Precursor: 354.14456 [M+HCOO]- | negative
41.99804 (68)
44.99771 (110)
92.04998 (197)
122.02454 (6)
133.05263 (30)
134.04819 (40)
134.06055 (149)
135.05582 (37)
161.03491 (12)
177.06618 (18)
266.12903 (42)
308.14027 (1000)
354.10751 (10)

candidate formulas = C13H19F4N3O (-0.2 ppm), C14H15N9 (+4.3 ppm), C18H19N3O2 (-4.4 ppm); 15 CHNOPSFCl formulas within 5 ppm
formula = C18H19N3O2
groups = amide; benzene ring; pyridine
smiles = CC(=O)Nc1ccc(C(=O)NCc2ccc(C3CC3)nc2)cc1
instrument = Orbitrap ID-X
collision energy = NCE 15/20/60 merged
